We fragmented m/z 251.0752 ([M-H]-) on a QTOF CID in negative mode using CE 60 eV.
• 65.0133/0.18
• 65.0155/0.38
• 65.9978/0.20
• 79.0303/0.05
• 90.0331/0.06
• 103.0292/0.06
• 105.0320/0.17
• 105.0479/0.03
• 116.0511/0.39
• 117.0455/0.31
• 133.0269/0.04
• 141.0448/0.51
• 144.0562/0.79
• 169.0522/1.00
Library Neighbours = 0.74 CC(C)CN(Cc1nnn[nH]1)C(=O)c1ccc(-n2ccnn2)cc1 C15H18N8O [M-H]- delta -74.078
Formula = C11H10F2N4O
Fragments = 169.0522 C9H5N4-, 144.0562 C8H6N3-, 65.9978 C3NO-
Smiles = O=C(NCC(F)F)c1cc(-c2ccncc2)[nH]n1
